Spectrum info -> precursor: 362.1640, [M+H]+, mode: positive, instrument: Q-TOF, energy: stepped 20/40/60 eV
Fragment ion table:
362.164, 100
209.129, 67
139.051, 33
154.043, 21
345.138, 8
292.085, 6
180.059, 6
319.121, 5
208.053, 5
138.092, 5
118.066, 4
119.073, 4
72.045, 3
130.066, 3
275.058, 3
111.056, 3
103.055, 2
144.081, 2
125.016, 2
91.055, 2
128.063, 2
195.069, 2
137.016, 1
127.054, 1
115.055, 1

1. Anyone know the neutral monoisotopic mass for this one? 361.1557
2. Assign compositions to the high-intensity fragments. 209.129 C11H17N2O2+, 154.043 C8H9ClN+, 139.051 C6H7N2O2+
3. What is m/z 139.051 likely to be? C6H7N2O2+
4. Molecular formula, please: C19H24ClN3O2
5. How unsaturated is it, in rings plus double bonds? 9
6. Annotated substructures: amide, secondary amine, benzene ring, piperazine, aryl chloride
7. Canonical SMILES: CCC(CC)c1cc(C(=O)N2CCNC(c3ccccc3Cl)C2)on1
